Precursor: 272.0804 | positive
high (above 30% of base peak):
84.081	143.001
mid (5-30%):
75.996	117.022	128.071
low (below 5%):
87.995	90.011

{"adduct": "[M+H]+", "neutral_mass": "271.0724", "candidate_formulas": "C12H9F4N3 (-0.5 ppm), C11H14ClN3O3 (+2.8 ppm), C9H13N5O3S (-2.9 ppm), C9H16ClF2N3S (+3.6 ppm); 26 CHNOPSFCl formulas within 10 ppm", "formula": "C11H14ClN3O3", "fragments": "143.001 C5H4ClN2O+, 128.071 C6H10NO2+, 117.022 C4H6ClN2+, 84.081 C5H10N+", "diagnostic_ions": "84.081 = tetrahydropyridinium (piperidine type)", "smiles": "Cn1ncc(Cl)c1C(=O)N1CCCCC1C(=O)O", "instrument": "Bruker timsTOF Pro 2", "collision_energy": "40 eV"}
